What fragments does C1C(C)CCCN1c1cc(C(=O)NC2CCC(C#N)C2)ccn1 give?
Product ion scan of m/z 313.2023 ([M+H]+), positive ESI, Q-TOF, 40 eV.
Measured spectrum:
- INTENSE, over 30%: 243.1245 [C13H15N4O+], 313.2026 [C18H25N4O+]
- MODERATE, 5 to 30%: 150.0666 [C7H8N3O+], 175.1235 [C11H15N2+], 220.1444 [C12H18N3O+], 231.1243 [C12H15N4O+], 311.1870
CCS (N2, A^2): 178.9
